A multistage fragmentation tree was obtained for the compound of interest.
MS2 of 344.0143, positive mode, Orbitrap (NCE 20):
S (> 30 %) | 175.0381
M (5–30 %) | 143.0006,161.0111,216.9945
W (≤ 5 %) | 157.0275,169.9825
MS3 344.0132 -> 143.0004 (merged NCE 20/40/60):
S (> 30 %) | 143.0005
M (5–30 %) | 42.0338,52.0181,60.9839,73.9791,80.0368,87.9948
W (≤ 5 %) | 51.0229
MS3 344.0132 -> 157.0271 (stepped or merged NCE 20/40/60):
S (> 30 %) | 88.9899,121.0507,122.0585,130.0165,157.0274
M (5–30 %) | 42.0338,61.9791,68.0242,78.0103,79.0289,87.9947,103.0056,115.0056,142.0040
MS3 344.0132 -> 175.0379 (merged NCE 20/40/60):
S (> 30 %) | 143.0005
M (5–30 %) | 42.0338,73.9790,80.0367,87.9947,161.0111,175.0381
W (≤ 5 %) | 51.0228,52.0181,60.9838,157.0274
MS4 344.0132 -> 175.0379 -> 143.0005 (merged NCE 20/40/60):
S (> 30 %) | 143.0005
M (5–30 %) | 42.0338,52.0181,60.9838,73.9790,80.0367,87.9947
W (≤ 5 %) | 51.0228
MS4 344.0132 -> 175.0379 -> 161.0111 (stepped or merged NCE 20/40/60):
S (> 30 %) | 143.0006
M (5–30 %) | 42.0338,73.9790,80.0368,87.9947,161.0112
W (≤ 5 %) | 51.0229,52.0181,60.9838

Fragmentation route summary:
C12H12Cl2N5OS+ -(C7H8ClN3S)-> C5H4ClN2O+
C12H12Cl2N5OS+ -(C7H6ClNOS)-> C5H6ClN4+
C12H12Cl2N5OS+ -(C7H4ClNS)-> C5H8ClN4O+ -(H4N2)-> C5H4ClN2O+
Adduct: [M+H]+
Formula: C12H11Cl2N5OS
Smiles: Cn1cc(Cl)c(C(=O)NNC(=S)Nc2cccc(Cl)c2)n1
Name: 2-[(4-chloro-1-methyl-1H-pyrazol-3-yl)carbonyl]-N-(3-chlorophenyl)hydrazinecarbothioamide
